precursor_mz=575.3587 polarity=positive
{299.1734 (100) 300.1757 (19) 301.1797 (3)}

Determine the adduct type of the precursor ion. [2M+Na]+
Write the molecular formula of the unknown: C16H24N2O2
Report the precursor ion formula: C32H48N4NaO4+
Write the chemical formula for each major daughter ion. 299.1734 C16H24N2NaO2+
MS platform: Bruker timsTOF Pro 2
Collision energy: 20 eV
Collision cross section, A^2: 242.7
